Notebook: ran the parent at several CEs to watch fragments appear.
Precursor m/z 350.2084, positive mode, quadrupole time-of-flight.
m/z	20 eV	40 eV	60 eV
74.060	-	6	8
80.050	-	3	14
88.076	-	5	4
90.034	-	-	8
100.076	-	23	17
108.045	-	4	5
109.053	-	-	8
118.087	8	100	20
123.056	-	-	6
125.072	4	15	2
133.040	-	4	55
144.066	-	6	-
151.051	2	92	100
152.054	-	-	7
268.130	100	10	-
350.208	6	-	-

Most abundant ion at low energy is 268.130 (C12H18N3O4+); at high energy it is 151.051 (C7H7N2O2+).
- What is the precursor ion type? [M+H]+
- Fragmentation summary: 268.130 C12H18N3O4+; 151.051 C7H7N2O2+; 133.040 C7H5N2O+; 125.072 C6H9N2O+; 118.087 C5H12NO2+; 100.076 C5H10NO+; 80.050 C5H6N+
- Formula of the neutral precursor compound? C18H27N3O4
- Translate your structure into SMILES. C1CCCC(Oc2cc(CNC(=O)N3CCOC(CO)C3)ccn2)C1
- Identity: N-{[2-(cyclohexyloxy)pyridin-4-yl]methyl}-2-(hydroxymethyl)morpholine-4-carboxamide
